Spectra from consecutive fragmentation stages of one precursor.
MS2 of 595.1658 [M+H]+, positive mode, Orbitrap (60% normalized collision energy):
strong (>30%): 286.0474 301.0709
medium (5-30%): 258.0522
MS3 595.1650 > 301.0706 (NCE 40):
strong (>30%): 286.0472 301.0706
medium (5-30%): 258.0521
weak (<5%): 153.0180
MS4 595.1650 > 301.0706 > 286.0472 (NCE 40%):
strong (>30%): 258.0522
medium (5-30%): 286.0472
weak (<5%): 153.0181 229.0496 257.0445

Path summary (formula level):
C27H31O15+ -(C11H18O9)-> C16H13O6+ -(CH3)-> C15H10O6+
1. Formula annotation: C27H30O15
2. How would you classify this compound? Phenylpropanoids and polyketides / Flavonoids
3. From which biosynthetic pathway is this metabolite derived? Shikimates and Phenylpropanoids > Flavonoids > Flavones
4. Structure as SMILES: COc1cc(-c2cc(=O)c3c(O)cc(OC4OC(CO)C(O)C(O)C4OC4OCC(O)(CO)C4O)cc3o2)ccc1O
5. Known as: 3'-Methoxyapiin
6. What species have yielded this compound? Apium graveolens
